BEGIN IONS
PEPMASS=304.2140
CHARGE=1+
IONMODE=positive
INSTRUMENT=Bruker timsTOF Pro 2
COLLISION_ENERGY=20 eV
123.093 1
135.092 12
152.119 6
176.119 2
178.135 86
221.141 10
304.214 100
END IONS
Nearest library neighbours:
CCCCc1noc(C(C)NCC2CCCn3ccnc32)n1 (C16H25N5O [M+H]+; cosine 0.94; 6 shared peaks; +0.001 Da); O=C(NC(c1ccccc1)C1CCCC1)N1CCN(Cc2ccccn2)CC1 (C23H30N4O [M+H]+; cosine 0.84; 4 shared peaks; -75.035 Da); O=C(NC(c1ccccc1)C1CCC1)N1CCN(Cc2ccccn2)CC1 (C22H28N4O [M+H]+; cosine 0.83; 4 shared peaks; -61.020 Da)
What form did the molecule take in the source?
[M+H]+
Exact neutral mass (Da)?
303.2059
Formula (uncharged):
C16H25N5O
Can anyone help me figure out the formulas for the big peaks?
178.135 C10H16N3+; 152.119 C8H14N3+; 135.092 C8H11N2+
Substructures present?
secondary amine; imidazole
Give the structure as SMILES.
CC(NCC1CCCn2ccnc21)c1nc(C(C)(C)C)no1
